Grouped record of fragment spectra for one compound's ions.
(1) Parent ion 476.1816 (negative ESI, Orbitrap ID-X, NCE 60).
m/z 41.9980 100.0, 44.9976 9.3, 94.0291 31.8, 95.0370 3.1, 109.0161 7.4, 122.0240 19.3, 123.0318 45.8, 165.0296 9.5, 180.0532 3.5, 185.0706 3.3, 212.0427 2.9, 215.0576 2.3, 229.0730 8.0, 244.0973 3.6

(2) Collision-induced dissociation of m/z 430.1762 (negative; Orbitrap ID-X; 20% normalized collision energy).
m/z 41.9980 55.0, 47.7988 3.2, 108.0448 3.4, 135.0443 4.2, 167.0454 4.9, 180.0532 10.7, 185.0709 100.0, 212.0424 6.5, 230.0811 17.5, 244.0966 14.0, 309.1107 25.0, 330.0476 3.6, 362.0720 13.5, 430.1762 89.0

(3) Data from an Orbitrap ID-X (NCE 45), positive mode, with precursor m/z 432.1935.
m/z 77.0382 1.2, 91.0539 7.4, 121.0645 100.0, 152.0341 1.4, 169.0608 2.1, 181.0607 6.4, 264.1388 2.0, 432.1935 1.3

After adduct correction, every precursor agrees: 431.1834 from 476.1816 as [M+HCOO]-; 431.1835 from 430.1762 as [M-H]-; 431.1862 from 432.1935 as [M+H]+.
Assigned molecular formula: C25H25N3O4
Which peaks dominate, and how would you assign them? from the [M+HCOO]- precursor, 165.0296 C7H5N2O3-; 123.0318 C6H5NO2-; 122.0240 C6H4NO2-; 94.0291 C5H4NO-; 41.9980 CNO-
What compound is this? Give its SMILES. COc1cccc(COc2cn(C)c(C(=O)NCCc3c[nH]c4ccccc34)cc2=O)c1
